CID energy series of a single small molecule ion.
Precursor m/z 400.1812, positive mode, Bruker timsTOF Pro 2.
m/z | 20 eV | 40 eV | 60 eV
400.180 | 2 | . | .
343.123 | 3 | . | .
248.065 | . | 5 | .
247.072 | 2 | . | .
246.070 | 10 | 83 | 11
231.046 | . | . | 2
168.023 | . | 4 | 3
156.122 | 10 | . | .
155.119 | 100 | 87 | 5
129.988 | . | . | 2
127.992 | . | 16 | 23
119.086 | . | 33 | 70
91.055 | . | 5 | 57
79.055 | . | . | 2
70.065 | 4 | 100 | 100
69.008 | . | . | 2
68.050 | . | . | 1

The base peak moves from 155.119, C8H15N2O+, at the lowest energy to 70.065, C4H8N+, at the highest.
- By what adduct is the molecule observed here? [M+H]+
- Which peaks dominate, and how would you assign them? 246.070 C12H12N3OS+; 155.119 C8H15N2O+; 127.992 C3H2N3OS+; 119.086 C9H11+; 70.065 C4H8N+
- Neutral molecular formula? C20H25N5O2S
- Connectivity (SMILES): CC(C)(c1ccccc1)c1nnc(NC(=O)N2CCCC2C(=O)NC2CC2)s1
- Can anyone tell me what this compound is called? N2-cyclopropyl-N1-[5-(2-phenylpropan-2-yl)-1,3,4-thiadiazol-2-yl]pyrrolidine-1,2-dicarboxamide
